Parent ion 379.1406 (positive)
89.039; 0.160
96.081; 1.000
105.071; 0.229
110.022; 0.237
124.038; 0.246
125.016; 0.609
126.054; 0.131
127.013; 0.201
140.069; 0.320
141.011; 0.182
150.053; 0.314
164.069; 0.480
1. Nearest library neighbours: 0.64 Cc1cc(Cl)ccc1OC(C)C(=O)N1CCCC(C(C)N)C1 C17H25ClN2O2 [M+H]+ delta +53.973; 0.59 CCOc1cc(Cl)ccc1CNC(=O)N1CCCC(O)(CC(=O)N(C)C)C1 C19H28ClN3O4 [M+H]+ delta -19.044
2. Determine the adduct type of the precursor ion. [M+H]+
3. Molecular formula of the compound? C17H22ClF3N2O2
4. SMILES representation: Cc1cc(Cl)ccc1OC(C)C(=O)N1CCCN(CC(F)(F)F)CC1
5. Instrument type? Bruker timsTOF Pro 2
6. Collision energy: 60 eV
7. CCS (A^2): 175.8
